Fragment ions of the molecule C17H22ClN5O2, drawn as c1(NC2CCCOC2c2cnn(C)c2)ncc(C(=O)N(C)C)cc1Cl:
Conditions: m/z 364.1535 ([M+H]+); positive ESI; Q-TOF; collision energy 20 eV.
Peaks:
Large, over 30%: 165.103 [C9H13N2O+] 319.096 [C15H16ClN4O2+] 364.154 [C17H23ClN5O2+] | Medium, 5 to 30%: 155.001 [C6H4ClN2O+] 200.059 [C8H11ClN3O+] 282.100 [C13H17ClN3O2+]
